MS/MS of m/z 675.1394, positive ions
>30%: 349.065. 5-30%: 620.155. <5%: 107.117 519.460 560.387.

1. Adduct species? [2M+Na]+
2. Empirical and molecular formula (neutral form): C14H18N2O3S2
3. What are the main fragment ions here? 349.065 C14H18N2NaO3S2+
4. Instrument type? Bruker timsTOF Pro 2
5. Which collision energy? 20 eV
6. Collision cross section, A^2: 259.0
